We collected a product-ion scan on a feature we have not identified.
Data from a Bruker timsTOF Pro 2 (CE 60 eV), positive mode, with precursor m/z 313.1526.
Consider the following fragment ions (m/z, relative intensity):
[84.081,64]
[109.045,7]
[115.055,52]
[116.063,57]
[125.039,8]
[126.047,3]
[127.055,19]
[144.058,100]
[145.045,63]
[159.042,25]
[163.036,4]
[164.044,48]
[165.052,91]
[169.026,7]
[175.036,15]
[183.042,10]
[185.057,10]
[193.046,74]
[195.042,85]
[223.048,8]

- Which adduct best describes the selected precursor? [M+H]+
- Which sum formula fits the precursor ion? C16H20F3N2O+
- Which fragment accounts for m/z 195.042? C11H6F3+
- Neutral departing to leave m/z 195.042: C5H14N2O
- Suggest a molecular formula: C16H19F3N2O
- How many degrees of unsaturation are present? 7
- Predicted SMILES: NCC1CCCN1C(=O)C1CC1c1cccc(C(F)(F)F)c1
